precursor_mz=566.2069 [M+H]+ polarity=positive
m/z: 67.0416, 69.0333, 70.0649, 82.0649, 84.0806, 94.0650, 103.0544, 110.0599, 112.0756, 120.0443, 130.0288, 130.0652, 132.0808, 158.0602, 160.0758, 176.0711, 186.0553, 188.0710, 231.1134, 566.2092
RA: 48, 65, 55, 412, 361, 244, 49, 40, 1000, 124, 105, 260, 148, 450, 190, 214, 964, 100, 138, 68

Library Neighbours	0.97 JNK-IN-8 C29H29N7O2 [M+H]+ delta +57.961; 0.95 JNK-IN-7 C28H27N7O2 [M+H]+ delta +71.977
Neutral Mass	565.1993
Formula	C31H28ClN7O2
Precursor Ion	C31H29ClN7O2+
Fragments	186.0553 C11H8NO2+; 158.0602 C10H8NO+; 112.0756 C6H10NO+
Name	THZ2
Smiles	CN(C)CC=CC(=O)Nc1cccc(C(=O)Nc2cccc(Nc3ncc(Cl)c(-c4c[nH]c5ccccc45)n3)c2)c1
Instrument	Orbitrap ID-X
Collision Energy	NCE 20/45/60 merged
